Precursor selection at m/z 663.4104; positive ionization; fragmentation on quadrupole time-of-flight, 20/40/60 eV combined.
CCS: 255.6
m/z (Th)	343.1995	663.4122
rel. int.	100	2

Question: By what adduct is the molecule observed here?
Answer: [2M+Na]+
Question: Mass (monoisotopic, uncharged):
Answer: 320.2100
Question: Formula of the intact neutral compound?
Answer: C18H28N2O3
